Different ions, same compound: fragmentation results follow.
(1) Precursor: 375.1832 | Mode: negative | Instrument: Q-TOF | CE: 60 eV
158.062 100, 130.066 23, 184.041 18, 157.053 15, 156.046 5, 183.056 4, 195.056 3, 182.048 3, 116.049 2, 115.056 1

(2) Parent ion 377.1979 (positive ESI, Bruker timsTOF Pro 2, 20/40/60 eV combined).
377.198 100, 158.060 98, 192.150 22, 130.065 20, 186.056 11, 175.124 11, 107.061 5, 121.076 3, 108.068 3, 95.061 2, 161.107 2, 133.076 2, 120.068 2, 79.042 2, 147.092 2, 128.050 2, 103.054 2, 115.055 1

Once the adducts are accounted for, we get 376.1905 from 375.1832 as [M-H]-, 376.1906 from 377.1979 as [M+H]+.
Formula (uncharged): C22H24N4O2. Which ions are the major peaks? from the [M+H]+ precursor, 192.150 C11H18N3+, 186.056 C11H8NO2+, 175.124 C11H15N2+, 158.060 C10H8NO+, 130.065 C9H8N+. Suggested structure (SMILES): O=C(Cc1cc2ccccc2[nH]c1=O)NCC1CCN(c2ccncc2)CC1. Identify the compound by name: 2-(2-oxo-1,2-dihydroquinolin-3-yl)-N-{[1-(pyridin-4-yl)piperidin-4-yl]methyl}acetamide.
